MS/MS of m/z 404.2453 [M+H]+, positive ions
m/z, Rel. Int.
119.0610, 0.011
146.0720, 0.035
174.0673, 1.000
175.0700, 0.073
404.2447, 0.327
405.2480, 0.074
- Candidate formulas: C24H29N5O (+2.0 ppm), C19H35FN3O3P (-4.9 ppm), C16H36ClF2N5S (+8.0 ppm); 48 CHNOPSFCl formulas within 10 ppm
- Assigned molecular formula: C24H29N5O
- Groups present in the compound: amide; tertiary amine; benzene ring; piperidine; pyrrolidine; pyrazole; pyrimidine
- Proposed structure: N1(Cc2ccccc2)CCC2(CCN(C(=O)c3cnn4c(C)cc(C)nc34)CC2)C1
- Name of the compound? 2-benzyl-8-{5,7-dimethylpyrazolo[1,5-a]pyrimidine-3-carbonyl}-2,8-diazaspiro[4.5]decane
- Instrument: Bruker timsTOF Pro 2
- Energy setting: stepped 20/40/60 eV
- Collision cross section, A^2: 204.9
